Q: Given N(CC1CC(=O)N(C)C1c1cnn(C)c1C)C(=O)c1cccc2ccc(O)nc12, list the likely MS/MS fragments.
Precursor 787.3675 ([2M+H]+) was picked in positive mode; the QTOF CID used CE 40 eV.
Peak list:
Mass:
110.060, 194.129, 201.067, 206.130, 298.119, 394.188
Abund:
40, 33, 8, 37, 27, 100
Collision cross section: 273.6
